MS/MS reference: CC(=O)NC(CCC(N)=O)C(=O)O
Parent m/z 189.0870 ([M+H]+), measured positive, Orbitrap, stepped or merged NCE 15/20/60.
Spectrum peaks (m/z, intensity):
big peaks [30-100%]:
130.0494 [C5H8NO3+] 84.0440 [C4H6NO+]
mid-size peaks [5-30%]:
172.0602 [C7H10NO4+] 147.0760 [C5H11N2O3+] 56.0492 [C3H6N+] 43.0177 [C2H3O+]
small peaks [0-5%]:
189.0867 [C7H13N2O4+] 171.0762 [C7H11N2O3+] 143.0811 [C6H11N2O2+] 129.0655 [C5H9N2O2+] 41.0384 [C3H5+]
